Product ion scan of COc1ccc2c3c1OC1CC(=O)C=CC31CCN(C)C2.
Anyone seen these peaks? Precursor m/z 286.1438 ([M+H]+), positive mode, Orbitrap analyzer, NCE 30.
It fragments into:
(58.0651,50) / (173.0964,5) / (195.0808,4) / (197.0963,17) / (201.0914,18) / (225.0916,57) / (229.0866,100) / (286.1448,26)
